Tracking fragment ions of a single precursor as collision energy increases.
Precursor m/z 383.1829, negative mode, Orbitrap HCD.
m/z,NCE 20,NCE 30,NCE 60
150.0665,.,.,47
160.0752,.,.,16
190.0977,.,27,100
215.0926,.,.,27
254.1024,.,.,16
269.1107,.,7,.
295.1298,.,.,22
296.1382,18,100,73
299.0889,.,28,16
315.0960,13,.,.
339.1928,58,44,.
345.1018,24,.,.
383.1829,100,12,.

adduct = [M-H]-
fragments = 339.1928 C18H23N6O-, 295.1298 C15H15N6O-, 215.0926 C11H11N4O-, 160.0752 C8H8N4-, 150.0665 C7H8N3O-
formula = C19H24N6O3
smiles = CCn1c(N2CCC(c3nc(C(C)C)no3)CC2)nc2cc(C(=O)O)cnc21
